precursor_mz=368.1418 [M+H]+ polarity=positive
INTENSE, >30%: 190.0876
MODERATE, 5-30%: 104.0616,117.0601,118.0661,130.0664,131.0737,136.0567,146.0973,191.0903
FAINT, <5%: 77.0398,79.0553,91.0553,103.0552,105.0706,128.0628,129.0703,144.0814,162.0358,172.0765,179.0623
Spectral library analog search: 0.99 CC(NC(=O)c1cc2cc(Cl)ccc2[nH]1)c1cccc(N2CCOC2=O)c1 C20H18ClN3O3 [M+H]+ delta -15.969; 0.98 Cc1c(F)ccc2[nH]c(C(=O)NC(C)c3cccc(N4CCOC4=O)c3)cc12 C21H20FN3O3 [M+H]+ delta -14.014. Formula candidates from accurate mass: C15H22ClN7S (-0.2 ppm), C20H18FN3O3 (+3.6 ppm), C12H26ClN7S2 (-9.4 ppm); 87 CHNOPSFCl formulas within 10 ppm. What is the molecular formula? C20H18FN3O3. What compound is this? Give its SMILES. CC(NC(=O)c1cc2cc(F)ccc2[nH]1)c1cccc(N2CCOC2=O)c1. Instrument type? Bruker timsTOF Pro 2. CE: stepped 20/40/60 eV. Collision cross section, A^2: 186.2.
